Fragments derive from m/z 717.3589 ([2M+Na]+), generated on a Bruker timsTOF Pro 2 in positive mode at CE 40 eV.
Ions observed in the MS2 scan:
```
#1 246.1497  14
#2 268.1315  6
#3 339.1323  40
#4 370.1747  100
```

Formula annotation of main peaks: 370.1747 C18H25N3NaO4+; 268.1315 C15H19NNaO2+; 246.1497 C15H20NO2+. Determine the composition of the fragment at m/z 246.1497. C15H20NO2+. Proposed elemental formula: C18H25N3O4. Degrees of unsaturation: 8. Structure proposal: c1ccc2c(c1)OC1(CCOCC1)CN(C(C)C(=O)NC(=O)NC)C2. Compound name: 1-(2-{4,5-dihydro-3H-spiro[1,4-benzoxazepine-2,4'-oxan]-4-yl}propanoyl)-3-methylurea.
